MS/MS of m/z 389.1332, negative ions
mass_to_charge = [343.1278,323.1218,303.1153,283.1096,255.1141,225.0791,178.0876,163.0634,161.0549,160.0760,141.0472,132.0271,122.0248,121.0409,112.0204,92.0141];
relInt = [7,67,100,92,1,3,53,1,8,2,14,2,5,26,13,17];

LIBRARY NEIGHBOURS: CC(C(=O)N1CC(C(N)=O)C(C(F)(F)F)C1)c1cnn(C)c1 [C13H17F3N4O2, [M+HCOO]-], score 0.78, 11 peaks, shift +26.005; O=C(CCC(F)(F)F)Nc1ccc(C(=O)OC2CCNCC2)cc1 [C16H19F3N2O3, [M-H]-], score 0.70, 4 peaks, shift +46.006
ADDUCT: [M+HCOO]-
FORMULA: C16H19F3N2O3
PRECURSOR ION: C17H20F3N2O5-
FRAGMENTS: 323.1218 C16H17F2N2O3-, 303.1153 C16H16FN2O3-, 178.0876 C10H12NO2-
RDBE: 7
SMILES: COc1ccc(CCC(=O)N2CC(C(N)=O)C(C(F)(F)F)C2)cc1
INSTRUMENT: Bruker timsTOF Pro 2
COLLISION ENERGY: 20/40/60 eV combined
CCS: 184.3
